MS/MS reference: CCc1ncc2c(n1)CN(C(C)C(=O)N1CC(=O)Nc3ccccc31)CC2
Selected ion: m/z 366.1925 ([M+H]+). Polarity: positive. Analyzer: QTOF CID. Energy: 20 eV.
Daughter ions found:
162.1032 21 C9H12N3+
163.1110 100
190.1344 85 C11H16N3+
218.1285 6 C12H16N3O+
366.1924 23 C20H24N5O2+
